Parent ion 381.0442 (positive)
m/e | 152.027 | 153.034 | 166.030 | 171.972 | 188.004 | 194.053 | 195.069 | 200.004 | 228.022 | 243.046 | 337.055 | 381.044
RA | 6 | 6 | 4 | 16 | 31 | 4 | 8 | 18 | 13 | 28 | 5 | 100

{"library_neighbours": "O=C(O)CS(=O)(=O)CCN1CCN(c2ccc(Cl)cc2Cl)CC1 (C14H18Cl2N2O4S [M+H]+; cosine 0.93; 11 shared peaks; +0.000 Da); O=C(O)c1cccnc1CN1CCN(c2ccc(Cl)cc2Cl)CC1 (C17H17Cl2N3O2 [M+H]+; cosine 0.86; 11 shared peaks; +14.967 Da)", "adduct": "[M+H]+", "neutral_mass": "380.0364", "candidate_formulas": "C13H9F5N4O2S (+0.8 ppm), C14H18Cl2N2O4S (+1.3 ppm), C13H12N6O4S2 (+2.0 ppm), C12H16N2O8S2 (+5.6 ppm), C16H5F5N4O2 (+9.6 ppm); 202 CHNOPSFCl formulas within 10 ppm", "formula": "C14H18Cl2N2O4S", "fragments": "337.055 C13H19Cl2N2O2S+; 200.004 C9H8Cl2N+; 188.004 C8H8Cl2N+; 171.972 C7H4Cl2N+; 152.027 C8H7ClN+", "smiles": "O=C(O)CS(=O)(=O)CCN1CCN(c2cc(Cl)ccc2Cl)CC1", "instrument": "Bruker timsTOF Pro 2", "collision_energy": "20/40/60 eV combined", "ccs": "186.3"}
